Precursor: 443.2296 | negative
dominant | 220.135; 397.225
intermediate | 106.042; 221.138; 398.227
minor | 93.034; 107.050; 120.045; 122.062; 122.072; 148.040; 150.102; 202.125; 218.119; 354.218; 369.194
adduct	[M+HCOO]-
formula	C22H30N4O3
neutral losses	CH2O2 (formic acid from the adduct) to 397.225
smiles	C1(c2cc(NC(=O)N(Cc3cccc(O)c3)C3CCC(O)CC3)n(C)n2)CCC1
instrument	Bruker timsTOF Pro 2
collision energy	stepped 20/40/60 eV
ccs	214.4
